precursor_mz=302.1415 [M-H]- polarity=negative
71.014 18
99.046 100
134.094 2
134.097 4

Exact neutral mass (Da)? 303.1482. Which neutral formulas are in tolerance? C14H22FNO5 (+1.9 ppm), C12H24F3NO2S (+2.6 ppm), C14H23ClFN3O (-8.5 ppm); 22 CHNOPSFCl formulas within 10 ppm. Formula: C14H22FNO5. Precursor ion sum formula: C14H21FNO5-. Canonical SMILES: O=C(OCCCF)N1CCCC(O)(C2(C(=O)O)CCC2)C1. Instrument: Bruker timsTOF Pro 2. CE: 40 eV. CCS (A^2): 166.4.
